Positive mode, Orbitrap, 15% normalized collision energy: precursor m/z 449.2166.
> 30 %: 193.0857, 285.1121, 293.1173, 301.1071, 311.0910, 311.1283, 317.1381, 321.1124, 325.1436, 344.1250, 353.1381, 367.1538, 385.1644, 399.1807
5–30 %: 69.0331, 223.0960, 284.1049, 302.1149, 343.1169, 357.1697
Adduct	[M+H]+
Formula	C24H32O8
Name	Asatone
Smiles	C=CCC1=CC2(OC)C(=O)C(OC)(OC)C1C1C(OC)(OC)C(=O)C(OC)=CC12CC=C
